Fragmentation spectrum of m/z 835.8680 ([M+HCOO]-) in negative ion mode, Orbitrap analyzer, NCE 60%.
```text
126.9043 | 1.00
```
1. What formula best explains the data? C18H24I3N3O8
2. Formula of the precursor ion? C19H25I3N3O10-
3. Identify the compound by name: iopromide
4. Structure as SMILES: COCC(=O)Nc1c(I)c(C(=O)NCC(O)CO)c(I)c(C(=O)N(C)CC(O)CO)c1I
